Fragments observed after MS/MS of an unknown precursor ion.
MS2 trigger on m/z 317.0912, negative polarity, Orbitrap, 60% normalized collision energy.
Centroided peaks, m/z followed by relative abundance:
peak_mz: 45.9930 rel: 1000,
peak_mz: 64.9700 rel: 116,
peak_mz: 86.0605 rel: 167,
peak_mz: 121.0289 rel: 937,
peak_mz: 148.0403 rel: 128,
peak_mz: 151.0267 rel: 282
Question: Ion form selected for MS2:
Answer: [M+Cl]-
Question: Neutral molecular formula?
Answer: C13H18N2O5
Question: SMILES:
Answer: CC(C)C(=O)NC(CO)C(O)c1ccc([N+](=O)[O-])cc1
Question: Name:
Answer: Corynecin III
